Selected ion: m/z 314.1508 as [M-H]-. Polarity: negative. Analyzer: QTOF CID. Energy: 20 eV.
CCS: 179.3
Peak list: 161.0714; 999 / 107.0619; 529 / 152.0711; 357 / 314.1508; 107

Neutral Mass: 315.1583
Candidate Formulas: C17H21N3O3 (-0.7 ppm), C9H25N5O5S (+1.4 ppm), C14H28ClF2NS (-5.8 ppm), C11H23F2N3O5 (-7.9 ppm); 33 CHNOPSFCl formulas within 10 ppm
Formula: C17H21N3O3
Precursor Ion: C17H20N3O3-
Smiles: Cc1cccc(NC(=O)CCNC(=O)c2occc2C(C)C)n1
